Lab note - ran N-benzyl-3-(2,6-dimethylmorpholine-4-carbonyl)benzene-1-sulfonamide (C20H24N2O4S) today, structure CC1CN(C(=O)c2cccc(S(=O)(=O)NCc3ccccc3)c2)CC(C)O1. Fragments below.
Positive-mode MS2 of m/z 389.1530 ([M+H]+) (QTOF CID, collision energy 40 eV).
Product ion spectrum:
77.0372 <56> "C6H5+" | 105.0338 <100> "C7H5O+" | 117.0709 <51> | 168.9953 <46> "C7H5O3S+" | 198.0553 <26> | 226.1085 <34>
